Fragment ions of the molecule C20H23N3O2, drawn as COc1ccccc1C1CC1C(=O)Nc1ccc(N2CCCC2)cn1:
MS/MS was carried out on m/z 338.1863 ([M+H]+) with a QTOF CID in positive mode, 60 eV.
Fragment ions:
- big peaks [above 30% of base peak]: 91.0551 [C7H7+] 95.0613 [C5H7N2+] 96.0690 115.0550 [C9H7+] 132.0574 [C7H6N3+] 147.0892 160.0527 [C8H6N3O+] 162.1035 [C9H12N3+] 164.1195 [C9H14N3+]
- mid-size peaks [5-30%]: 103.0548 [C8H7+] 105.0467 [C6H5N2+] 107.0499 [C7H7O+] 117.0703 [C9H9+] 120.0816 121.0775 [C7H9N2+] 127.0549 [C10H7+] 130.0659 [C9H8N+] 132.0690 [C8H8N2+]
